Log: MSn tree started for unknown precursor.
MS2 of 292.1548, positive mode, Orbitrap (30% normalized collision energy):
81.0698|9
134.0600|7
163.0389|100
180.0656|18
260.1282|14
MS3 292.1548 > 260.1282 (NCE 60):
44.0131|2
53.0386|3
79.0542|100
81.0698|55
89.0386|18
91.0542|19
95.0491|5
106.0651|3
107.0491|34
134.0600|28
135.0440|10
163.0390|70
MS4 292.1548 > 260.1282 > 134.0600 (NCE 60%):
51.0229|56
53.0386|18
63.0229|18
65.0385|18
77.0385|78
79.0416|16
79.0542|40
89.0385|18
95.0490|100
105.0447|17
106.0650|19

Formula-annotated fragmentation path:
C16H22NO4+ -(CH4O)-> C15H18NO3+ -(C7H10O2)-> C8H8NO+
Adduct: [M+H]+. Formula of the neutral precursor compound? C16H21NO4. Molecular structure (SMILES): COC1CCCCC1NC(=O)c1cccc(CC(=O)O)c1.
